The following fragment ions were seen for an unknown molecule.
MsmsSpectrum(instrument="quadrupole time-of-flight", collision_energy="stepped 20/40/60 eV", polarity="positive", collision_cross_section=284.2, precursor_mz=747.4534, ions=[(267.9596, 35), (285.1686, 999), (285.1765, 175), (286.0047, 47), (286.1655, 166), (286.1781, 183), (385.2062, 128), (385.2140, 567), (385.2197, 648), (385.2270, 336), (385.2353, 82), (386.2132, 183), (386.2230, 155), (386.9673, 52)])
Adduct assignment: [2M+Na]+
Deduce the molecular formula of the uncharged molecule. C19H30N4O3
Annotation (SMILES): CC(C)C(NC(=O)OC(C)(C)C)C(=O)Nc1ccc(N2CCCC2)cn1
